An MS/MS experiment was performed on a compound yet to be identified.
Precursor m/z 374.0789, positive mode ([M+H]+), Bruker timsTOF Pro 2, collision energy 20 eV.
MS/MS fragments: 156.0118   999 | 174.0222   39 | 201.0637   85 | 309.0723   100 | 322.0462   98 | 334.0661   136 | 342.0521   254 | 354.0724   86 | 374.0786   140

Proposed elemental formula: C15H14F3N3O3S. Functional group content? amide, methoxy, benzene ring, thiazole, trifluoromethyl. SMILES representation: COCc1nc(C(=O)Nc2ccc(NC(C)=O)cc2C(F)(F)F)cs1. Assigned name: N-[4-acetamido-2-(trifluoromethyl)phenyl]-2-(methoxymethyl)-1,3-thiazole-4-carboxamide.
